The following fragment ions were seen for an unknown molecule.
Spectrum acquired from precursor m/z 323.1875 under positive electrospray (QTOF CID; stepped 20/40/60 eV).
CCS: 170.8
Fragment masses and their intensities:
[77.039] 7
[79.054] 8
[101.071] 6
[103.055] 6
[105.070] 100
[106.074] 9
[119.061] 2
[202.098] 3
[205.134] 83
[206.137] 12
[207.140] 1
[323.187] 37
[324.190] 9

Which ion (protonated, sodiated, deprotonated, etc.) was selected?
[M+H]+
What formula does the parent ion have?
C19H23N4O+
Identify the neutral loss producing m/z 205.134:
C7H6N2
Molecular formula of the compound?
C19H22N4O
RDBE:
11
Structure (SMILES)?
Cc1ccccc1CNC(=O)NCCCn1cnc2ccccc21
Which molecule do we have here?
3-[3-(1H-1,3-benzodiazol-1-yl)propyl]-1-[(2-methylphenyl)methyl]urea
